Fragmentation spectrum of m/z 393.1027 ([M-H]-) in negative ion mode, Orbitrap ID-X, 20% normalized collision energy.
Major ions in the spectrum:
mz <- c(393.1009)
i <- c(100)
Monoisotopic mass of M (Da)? 394.1100. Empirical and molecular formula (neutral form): C20H18N4O3S. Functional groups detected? sulfone, aniline nitrogen, benzene ring, pyrazole, pyrimidine. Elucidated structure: Cc1ccc(S(=O)(=O)c2c(Nc3ccccc3)[nH]n3c(=O)cc(C)nc23)cc1.
